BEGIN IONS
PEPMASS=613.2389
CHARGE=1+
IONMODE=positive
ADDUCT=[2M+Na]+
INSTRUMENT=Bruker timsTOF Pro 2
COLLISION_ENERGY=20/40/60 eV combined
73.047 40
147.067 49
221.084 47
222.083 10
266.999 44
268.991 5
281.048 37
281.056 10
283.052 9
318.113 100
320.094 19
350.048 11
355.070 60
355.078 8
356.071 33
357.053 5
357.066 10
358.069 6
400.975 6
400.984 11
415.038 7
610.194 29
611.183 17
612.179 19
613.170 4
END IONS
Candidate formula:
C15H21NO3S
Predicted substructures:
carboxylic acid; amide; piperidine; thiophene
Give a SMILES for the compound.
O=C(O)CCC1CCCN(C(=O)CCc2ccsc2)C1
